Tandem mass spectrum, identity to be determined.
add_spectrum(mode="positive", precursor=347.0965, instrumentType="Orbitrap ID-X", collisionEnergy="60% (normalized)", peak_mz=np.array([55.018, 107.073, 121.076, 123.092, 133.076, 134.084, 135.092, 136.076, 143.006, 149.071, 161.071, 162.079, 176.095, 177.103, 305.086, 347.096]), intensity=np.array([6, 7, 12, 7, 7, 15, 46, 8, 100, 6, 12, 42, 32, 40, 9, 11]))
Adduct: [M+H]+. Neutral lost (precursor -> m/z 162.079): C9H7ClFO. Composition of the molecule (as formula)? C18H16ClFN2O2. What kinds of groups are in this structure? amide; lactam; benzene ring; aryl fluoride; aryl chloride. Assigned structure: CN1C(=O)CCc2cc(NC(=O)Cc3c(F)cccc3Cl)ccc21. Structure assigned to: 2-(2-CHLORO-6-FLUOROPHENYL)-N-(1-METHYL-2-OXO-1,2,3,4-TETRAHYDROQUINOLIN-6-YL)ACETAMIDE.
